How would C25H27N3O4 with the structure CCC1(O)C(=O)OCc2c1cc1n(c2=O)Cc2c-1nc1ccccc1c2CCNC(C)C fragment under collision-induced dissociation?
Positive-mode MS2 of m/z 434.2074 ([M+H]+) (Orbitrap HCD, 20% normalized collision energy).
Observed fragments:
[119.0853, 40.6] [120.0890, 21.8] [363.1348, 100.0](C21H19N2O4+) [434.2089, 99.7].
